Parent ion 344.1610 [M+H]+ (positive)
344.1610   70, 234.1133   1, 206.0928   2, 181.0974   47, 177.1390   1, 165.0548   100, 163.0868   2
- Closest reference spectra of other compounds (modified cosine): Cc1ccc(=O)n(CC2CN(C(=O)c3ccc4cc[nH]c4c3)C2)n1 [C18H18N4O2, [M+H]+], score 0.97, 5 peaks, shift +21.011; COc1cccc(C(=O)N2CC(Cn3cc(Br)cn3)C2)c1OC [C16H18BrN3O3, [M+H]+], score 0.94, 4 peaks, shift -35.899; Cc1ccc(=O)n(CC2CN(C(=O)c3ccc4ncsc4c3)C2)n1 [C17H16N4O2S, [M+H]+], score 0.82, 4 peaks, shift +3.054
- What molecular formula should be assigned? C18H21N3O4
- Give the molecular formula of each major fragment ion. 165.0548 C9H9O3+
- What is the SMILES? COc1ccc(C(=O)N2CC(Cn3nc(C)ccc3=O)C2)c(OC)c1
- Instrument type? Orbitrap ID-X
- CE: NCE 20%
